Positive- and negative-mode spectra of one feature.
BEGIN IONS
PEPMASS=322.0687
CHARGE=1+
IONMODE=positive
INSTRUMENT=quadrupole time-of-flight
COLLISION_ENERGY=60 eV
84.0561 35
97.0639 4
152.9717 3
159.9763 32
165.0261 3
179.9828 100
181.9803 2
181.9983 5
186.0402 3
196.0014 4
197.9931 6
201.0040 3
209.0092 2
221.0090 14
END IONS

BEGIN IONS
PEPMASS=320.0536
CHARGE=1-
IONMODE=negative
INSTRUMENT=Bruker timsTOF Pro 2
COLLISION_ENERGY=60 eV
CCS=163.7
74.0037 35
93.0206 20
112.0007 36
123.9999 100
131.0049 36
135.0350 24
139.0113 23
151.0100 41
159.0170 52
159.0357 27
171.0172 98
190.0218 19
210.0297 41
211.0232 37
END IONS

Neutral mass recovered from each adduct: 321.0614 from 322.0687 as [M+H]+; 321.0609 from 320.0536 as [M-H]-.
FORMULA	C11H11ClF3N5O
FRAGMENTS	from the [M+H]+ precursor, 221.0090 C8H5ClF3N2+; 181.9983 C6H4ClF3N+; 179.9828 C6H2ClF3N+; 159.9763 C6HClF2N+; 84.0561 C3H6N3+
SMILES	Cn1cnnc1C(CO)Nc1ncc(C(F)(F)F)cc1Cl
